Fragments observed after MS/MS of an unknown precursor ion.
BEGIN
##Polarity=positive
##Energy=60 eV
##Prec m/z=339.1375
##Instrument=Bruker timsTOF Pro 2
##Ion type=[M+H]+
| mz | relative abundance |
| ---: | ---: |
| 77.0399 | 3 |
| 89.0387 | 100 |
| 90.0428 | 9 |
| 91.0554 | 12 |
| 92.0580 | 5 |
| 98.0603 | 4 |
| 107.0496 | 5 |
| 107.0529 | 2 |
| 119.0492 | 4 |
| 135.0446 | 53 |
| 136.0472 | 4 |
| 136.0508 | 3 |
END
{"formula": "C16H22N2O4S", "smiles": "O=C(c1cccc(CO)c1)N1CCCC(N2CCCS2(=O)=O)C1"}
